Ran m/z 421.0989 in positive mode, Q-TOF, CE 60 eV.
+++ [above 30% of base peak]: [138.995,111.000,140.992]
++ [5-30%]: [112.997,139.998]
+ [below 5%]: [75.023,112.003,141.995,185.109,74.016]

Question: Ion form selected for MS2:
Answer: [M+H]+
Question: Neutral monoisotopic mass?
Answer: 420.0911
Question: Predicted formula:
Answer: C20H21ClN2O4S
Question: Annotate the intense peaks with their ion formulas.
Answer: 138.995 C7H4ClO+; 111.000 C6H4Cl+; 75.023 C6H3+
Question: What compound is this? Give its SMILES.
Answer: CS(=O)(=O)c1ccc(NC(=O)C2CCCN(C(=O)c3ccc(Cl)cc3)C2)cc1
